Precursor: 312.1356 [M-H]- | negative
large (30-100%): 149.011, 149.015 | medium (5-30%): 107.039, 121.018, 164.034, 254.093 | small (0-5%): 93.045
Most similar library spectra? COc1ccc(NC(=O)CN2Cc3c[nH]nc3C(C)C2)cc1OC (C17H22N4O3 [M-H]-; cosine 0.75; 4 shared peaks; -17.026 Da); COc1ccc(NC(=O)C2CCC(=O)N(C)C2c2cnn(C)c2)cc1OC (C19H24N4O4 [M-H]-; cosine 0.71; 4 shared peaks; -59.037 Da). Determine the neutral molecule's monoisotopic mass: 313.1426. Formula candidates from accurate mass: C17H19N3O3 (+0.8 ppm), C11H25Cl2N5O (-2.4 ppm), C12H28ClN3S2 (+5.0 ppm), C13H25ClFNO4 (-8.7 ppm); 36 CHNOPSFCl formulas within 10 ppm. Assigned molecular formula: C17H19N3O3. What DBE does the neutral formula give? 10. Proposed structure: c1c(NC(=O)c2ccc(NC3CC3)nc2)cc(OC)cc1OC. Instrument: Bruker timsTOF Pro 2. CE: 60 eV. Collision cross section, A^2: 186.0.
